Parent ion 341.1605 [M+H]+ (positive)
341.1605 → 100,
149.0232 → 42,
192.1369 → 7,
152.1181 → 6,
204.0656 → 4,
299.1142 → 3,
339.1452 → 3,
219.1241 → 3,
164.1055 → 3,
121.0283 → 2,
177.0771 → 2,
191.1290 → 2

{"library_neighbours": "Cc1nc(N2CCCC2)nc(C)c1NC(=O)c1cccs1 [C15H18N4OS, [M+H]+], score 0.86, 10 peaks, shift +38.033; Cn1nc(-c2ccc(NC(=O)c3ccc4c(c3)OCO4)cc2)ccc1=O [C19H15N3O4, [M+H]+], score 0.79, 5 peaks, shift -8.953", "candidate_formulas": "C16H22F2N4S (-0.3 ppm), C18H20N4O3 (-0.9 ppm), C11H26ClN6O2P (-3.3 ppm), C18H23ClF2N2 (+4.2 ppm); 26 CHNOPSFCl formulas within 5 ppm", "formula": "C18H20N4O3", "smiles": "c1(C)nc(N2CCCC2)nc(C)c1NC(=O)c1ccc2c(c1)OCO2", "instrument": "Orbitrap ID-X", "collision_energy": "stepped or merged NCE 20/60"}
